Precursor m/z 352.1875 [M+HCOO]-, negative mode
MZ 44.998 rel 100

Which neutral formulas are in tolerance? C16H25N3O3 (-1.0 ppm), C9H25N9OS (-3.2 ppm), C9H22FN9O2 (+4.1 ppm), C16H28ClF2N (+4.8 ppm); 8 CHNOPSFCl formulas within 5 ppm. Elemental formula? C16H25N3O3. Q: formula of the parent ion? C17H26N3O5-. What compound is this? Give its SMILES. CCc1nc(CNC(=O)NC2CCOC23CCCCC3)co1. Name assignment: 3-[(2-ethyl-1,3-oxazol-4-yl)methyl]-1-{1-oxaspiro[4.5]decan-4-yl}urea. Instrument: Orbitrap ID-X. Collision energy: NCE 60.
